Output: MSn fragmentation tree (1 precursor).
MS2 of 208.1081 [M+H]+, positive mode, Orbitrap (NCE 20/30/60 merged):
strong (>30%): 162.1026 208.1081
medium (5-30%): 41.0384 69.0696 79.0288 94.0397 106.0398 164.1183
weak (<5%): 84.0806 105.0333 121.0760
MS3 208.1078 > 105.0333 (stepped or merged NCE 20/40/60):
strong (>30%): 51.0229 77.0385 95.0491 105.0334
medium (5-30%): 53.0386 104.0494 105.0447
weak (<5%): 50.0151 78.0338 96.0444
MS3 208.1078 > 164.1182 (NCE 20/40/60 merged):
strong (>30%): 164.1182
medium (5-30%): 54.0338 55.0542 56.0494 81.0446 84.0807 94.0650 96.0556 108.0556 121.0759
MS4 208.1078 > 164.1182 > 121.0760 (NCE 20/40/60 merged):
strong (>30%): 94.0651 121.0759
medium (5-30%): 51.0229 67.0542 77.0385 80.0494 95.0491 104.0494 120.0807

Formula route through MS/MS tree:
C10H14N3O2+ -(CO2)-> C9H14N3+ -(C2H5N)-> C7H9N2+
{"formula": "C10H13N3O2", "smiles": "O=C(O)c1ccnc(N2CCCCC2)n1"}
